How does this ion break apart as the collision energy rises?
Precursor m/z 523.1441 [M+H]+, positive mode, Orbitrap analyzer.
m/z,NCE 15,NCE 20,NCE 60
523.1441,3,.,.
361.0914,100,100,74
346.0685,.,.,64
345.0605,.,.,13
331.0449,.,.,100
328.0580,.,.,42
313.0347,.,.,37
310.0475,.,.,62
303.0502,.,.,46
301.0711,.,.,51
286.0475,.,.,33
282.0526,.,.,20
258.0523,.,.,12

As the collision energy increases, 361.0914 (C18H17O8+) gives way to 331.0449 (C16H11O8+) as the dominant ion.
For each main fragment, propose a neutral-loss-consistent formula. 361.0914 C18H17O8+; 346.0685 C17H14O8+; 345.0605 C17H13O8+; 331.0449 C16H11O8+; 328.0580 C17H12O7+; 313.0347 C16H9O7+; 310.0475 C17H10O6+; 303.0502 C15H11O7+. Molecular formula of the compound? C24H26O13. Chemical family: Phenylpropanoids and polyketides / Isoflavonoids. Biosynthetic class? Shikimates and Phenylpropanoids / Isoflavonoids. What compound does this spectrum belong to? Iridin. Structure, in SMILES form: COc1cc(-c2coc3cc(OC4OC(CO)C(O)C(O)C4O)c(OC)c(O)c3c2=O)cc(O)c1OC. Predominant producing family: Iridaceae.
